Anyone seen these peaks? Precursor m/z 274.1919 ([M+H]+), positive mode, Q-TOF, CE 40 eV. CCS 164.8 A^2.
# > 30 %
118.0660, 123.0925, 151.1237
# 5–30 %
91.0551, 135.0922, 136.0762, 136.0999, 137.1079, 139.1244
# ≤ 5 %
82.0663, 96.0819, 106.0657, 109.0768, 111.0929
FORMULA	C16H23N3O
GROUPS	alcohol, aniline nitrogen, benzene ring, pyrazole
SMILES	CCc1nn(C)c(CC)c1CNc1cccc(CO)c1
